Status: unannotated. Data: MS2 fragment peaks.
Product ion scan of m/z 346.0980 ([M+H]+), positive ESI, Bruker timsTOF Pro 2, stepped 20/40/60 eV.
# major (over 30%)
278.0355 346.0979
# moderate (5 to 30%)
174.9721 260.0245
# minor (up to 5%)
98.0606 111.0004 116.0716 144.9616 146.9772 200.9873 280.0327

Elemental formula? C16H21Cl2NO3
What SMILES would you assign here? OC(CNC1COC2(CCC2)C1)COc1cccc(Cl)c1Cl
